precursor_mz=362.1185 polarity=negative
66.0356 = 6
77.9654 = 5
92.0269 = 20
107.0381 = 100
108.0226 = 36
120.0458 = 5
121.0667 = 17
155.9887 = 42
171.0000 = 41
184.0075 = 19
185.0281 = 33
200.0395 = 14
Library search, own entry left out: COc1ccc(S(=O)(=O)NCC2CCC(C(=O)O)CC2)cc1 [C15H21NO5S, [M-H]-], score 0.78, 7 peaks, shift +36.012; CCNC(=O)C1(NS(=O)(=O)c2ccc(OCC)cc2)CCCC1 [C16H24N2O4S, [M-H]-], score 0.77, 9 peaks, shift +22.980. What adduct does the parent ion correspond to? [M-H]-. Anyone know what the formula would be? C17H21N3O4S. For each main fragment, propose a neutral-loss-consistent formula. 185.0281 C8H9O3S-, 184.0075 C7H6NO3S-, 107.0381 C6H5NO-. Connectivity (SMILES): CCOc1ccc(S(=O)(=O)N2CCN(C(=O)c3ccc[nH]3)CC2)cc1. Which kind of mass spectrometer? Bruker timsTOF Pro 2. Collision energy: 60 eV. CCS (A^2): 177.2.
